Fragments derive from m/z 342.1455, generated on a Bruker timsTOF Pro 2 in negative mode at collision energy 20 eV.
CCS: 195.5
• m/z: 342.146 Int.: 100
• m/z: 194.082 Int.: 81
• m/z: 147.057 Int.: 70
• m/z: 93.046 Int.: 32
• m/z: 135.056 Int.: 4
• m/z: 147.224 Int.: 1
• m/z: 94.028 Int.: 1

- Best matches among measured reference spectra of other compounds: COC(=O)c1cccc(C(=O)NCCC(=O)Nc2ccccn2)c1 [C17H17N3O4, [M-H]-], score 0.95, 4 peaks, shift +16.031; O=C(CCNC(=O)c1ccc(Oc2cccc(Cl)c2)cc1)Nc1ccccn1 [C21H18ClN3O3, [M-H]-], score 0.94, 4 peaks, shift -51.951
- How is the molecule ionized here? [M-H]-
- Which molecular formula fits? C18H21N3O4
- What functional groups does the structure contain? amide, methoxy, benzene ring, pyridine
- SMILES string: COc1cc(C(=O)NCCC(=O)Nc2ccccn2)cc(OC)c1C
- Name: 3-[(3,5-dimethoxy-4-methylphenyl)formamido]-N-(pyridin-2-yl)propanamide
